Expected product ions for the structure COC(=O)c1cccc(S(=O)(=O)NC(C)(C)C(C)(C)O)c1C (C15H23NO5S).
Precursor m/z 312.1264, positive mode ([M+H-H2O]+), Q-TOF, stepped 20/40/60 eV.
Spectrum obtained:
|Ion m/z|Abundance|
|:---|:---|
|149.060|100|
|91.055|58|
|312.127|42|
|213.022|22|
|106.042|18|
|121.065|15|
|134.036|13|
|230.047|10|
CCS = 170.5
